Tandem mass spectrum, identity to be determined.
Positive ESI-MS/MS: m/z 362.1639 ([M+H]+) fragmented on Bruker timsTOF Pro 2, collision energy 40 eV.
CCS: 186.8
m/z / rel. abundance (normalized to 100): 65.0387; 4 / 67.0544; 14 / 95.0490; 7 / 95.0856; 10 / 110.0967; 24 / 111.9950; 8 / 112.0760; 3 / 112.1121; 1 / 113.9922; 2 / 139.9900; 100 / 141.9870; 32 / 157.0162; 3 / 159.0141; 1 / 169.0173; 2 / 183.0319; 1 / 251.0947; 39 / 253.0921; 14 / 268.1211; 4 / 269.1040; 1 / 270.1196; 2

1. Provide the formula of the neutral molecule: C19H24ClN3O2
2. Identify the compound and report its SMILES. O=C(NC1CCCCCN(C(=O)c2ccncc2Cl)C1)C1CC12CC2
